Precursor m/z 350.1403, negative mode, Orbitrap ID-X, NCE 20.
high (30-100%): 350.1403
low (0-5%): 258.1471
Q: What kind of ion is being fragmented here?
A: [M-H]-
Q: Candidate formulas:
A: C14H21N7O2S (-0.5 ppm), C14H27ClN3O3P (-0.8 ppm), C18H22FNO5 (-1.8 ppm), C14H18F5N5 (-1.9 ppm), C9H21F4N7OS (+3.2 ppm); 25 CHNOPSFCl formulas within 5 ppm
Q: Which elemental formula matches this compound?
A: C14H21N7O2S
Q: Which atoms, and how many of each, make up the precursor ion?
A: C14H20N7O2S-
Q: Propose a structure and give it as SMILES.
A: O=S1(=O)CCCN1C1CCN(c2nnc(-c3ccn[nH]3)n2C)CC1
